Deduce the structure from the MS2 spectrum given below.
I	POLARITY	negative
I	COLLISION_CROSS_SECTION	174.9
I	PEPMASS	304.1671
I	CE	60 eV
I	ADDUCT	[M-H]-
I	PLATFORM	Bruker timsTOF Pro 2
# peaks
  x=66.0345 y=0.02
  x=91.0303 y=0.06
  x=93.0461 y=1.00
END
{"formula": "C16H23N3O3", "smiles": "CC(C)NC(=O)C1CCCC(Nc2cccc(C(=O)O)n2)C1"}
